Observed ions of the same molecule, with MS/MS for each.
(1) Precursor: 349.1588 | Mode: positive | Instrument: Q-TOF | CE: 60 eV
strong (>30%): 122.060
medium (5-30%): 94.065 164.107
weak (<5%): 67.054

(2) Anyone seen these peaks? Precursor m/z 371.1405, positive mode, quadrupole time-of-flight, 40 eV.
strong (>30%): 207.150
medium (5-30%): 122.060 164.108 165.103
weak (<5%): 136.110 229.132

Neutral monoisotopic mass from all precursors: 348.1515 from 349.1588 as [M+H]+; 348.1513 from 371.1405 as [M+Na]+.
- What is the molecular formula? C18H24N2O3S
- Major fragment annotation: from the [M+H]+ precursor, 164.107 C10H14NO+; 122.060 C7H8NO+; 94.065 C6H8N+
- Which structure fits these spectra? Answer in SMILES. Cc1cc(C(=O)NCCS(=O)(=O)c2ccccc2)c(C)n1C(C)C
